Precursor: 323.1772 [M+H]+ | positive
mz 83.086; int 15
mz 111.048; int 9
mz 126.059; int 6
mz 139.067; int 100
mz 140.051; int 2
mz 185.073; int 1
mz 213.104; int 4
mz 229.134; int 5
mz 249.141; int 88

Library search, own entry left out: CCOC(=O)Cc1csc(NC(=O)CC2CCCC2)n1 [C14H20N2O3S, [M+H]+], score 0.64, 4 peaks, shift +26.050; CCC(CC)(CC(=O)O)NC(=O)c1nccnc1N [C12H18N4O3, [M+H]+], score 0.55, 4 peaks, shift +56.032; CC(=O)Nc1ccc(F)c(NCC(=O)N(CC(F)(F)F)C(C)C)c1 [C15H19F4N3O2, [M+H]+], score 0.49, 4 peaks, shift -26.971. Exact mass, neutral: 322.1693. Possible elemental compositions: C17H23FN2O3 (+2.0 ppm), C15H28FO4P (-3.1 ppm), C13H22N8S (+3.4 ppm), C15H20F2N6 (-5.7 ppm), C17H26ClF3 (+7.5 ppm); 28 CHNOPSFCl formulas within 10 ppm. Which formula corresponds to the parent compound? C17H23FN2O3. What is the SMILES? CCOC(=O)CNc1ccc(F)c(NC(=O)C2CCCCC2)c1. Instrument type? Bruker timsTOF Pro 2. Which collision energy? 40 eV. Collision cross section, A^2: 187.4.
